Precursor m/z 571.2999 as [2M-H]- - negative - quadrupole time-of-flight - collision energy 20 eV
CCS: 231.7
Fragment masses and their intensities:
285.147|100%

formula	C14H18N6O
fragments	285.147 C14H17N6O-
